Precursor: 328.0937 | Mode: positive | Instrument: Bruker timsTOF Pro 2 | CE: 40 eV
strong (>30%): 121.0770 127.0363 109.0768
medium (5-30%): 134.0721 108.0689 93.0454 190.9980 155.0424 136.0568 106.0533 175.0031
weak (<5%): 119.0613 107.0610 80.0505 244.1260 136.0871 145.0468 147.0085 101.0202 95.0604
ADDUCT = [M+H]+
FORMULA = C14H15F2N3O2S
GROUPS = sulfonamide, benzene ring
SMILES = Cc1nccnc1CCNS(=O)(=O)c1ccc(C(F)F)cc1
